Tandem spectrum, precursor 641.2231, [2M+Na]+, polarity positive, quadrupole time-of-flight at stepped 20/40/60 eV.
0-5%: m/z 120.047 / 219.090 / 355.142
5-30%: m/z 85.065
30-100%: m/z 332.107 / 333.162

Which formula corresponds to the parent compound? C16H17F2NO3
Annotated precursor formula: C32H34F4N2NaO6+
SMILES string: O=C(O)C1CC2CCCCC2N1C(=O)c1cccc(F)c1F
